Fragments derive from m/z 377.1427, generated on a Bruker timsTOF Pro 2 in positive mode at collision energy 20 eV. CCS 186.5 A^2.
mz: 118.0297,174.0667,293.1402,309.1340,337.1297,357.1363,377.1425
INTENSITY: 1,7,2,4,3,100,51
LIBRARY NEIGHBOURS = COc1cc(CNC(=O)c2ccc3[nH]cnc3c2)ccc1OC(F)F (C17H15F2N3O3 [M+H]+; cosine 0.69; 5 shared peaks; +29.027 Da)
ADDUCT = [M+H]+
NEUTRAL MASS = 376.1347
CANDIDATE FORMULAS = C10H20ClF3N8O2 (+1.2 ppm), C18H18F2N4O3 (+1.9 ppm), C16H20F4N4S (+2.5 ppm), C21H17FN4O2 (+5.0 ppm), C15H24F4O4S (+6.1 ppm); 115 CHNOPSFCl formulas within 10 ppm
FORMULA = C18H18F2N4O3
SMILES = FC(F)Oc1ccc(CNC(=O)c2ccc3c(c2)nnn3CC)cc1OC
